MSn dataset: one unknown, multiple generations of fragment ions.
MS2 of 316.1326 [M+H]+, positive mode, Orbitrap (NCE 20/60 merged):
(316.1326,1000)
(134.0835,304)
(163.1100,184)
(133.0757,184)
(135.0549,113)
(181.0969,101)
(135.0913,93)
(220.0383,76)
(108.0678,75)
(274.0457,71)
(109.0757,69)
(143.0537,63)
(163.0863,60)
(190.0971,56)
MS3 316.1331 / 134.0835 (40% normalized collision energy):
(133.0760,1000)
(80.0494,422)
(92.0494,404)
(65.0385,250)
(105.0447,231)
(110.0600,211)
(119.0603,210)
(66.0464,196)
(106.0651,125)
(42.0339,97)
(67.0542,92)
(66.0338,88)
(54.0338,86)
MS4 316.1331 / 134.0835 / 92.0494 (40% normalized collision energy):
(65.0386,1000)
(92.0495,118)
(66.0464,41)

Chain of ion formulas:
C13H22N3O4S+, minus C5H12NO4S gives C8H10N2+, minus C2H4N gives C6H6N+
1. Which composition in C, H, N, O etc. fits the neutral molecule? C13H21N3O4S
2. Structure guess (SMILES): CCCS(=O)(=O)N1CCCC(c2nc(C(=O)O)c(C)[nH]2)C1
